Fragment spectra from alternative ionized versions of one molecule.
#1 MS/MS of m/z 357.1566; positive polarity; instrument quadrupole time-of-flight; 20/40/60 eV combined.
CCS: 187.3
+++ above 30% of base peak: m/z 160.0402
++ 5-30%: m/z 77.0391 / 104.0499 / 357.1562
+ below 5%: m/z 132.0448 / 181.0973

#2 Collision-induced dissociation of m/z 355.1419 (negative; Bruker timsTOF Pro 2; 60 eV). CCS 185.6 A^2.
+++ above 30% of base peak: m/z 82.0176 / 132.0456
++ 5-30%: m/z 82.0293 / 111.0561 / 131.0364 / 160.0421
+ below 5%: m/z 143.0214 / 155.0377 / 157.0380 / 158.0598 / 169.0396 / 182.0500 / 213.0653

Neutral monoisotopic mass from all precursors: 356.1493 from 357.1566 as [M+H]+; 356.1492 from 355.1419 as [M-H]-.
Question: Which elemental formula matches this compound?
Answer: C18H20N4O4
Question: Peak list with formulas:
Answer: from the [M+H]+ precursor, 160.0402 C9H6NO2+; 132.0448 C8H6NO+; 104.0499 C7H6N+; 77.0391 C6H5+
Question: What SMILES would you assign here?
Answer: CCn1cc(OC2COCC2NC(=O)c2ccc3nc(C)oc3c2)cn1
